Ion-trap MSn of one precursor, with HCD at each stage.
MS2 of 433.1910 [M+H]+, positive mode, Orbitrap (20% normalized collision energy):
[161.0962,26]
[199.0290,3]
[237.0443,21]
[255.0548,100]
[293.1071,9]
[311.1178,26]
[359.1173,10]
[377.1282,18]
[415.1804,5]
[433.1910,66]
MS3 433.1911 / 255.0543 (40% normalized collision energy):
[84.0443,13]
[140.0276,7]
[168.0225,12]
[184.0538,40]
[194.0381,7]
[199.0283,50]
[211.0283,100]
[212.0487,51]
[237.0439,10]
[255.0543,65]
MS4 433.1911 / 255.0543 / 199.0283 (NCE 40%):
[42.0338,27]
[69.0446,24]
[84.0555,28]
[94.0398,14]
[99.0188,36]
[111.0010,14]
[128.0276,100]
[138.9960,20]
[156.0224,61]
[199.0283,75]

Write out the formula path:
C21H29N4O4S+, minus C12H18O gives C9H11N4O3S+, minus C3H4O gives C6H7N4O2S+
formula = C21H28N4O4S
name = 8-butan-2-ylsulfanyl-7-[3-(4-ethylphenoxy)-2-hydroxypropyl]-3-methylpurine-2,6-dione
smiles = CCc1ccc(OCC(O)Cn2c(SC(C)CC)nc3c2c(=O)[nH]c(=O)n3C)cc1
